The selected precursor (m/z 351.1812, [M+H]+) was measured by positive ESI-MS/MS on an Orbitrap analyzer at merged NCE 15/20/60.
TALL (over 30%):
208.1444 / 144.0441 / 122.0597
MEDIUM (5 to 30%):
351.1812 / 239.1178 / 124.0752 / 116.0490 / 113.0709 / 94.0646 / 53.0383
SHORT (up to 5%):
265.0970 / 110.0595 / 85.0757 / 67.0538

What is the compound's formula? C20H22N4O2
Functional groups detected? amide; methoxy; tertiary amine; benzene ring; pyridine; indole; piperazine
Inferred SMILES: c1cc(CN2CCN(C(=O)c3c[nH]c4ccccc34)CC2)cnc1OC
Best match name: 3-{4-[(6-METHOXYPYRIDIN-3-YL)METHYL]PIPERAZINE-1-CARBONYL}-1H-INDOLE
